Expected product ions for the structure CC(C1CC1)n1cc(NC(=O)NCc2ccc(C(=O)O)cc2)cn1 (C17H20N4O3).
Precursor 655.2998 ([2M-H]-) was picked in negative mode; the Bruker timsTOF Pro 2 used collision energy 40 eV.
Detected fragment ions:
Intense	327.1461
Moderate	215.0940
Faint	104.0504, 150.1041, 176.0354
CCS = 243.5
